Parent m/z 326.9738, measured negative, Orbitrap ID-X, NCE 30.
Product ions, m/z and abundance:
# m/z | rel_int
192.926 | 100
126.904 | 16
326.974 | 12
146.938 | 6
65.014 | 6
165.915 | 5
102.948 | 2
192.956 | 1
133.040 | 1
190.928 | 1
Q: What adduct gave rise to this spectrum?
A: [M-H]-
Q: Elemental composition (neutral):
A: C10H9IN4O
Q: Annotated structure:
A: c1cccc(CNC(=O)c2[nH]ncc2I)n1
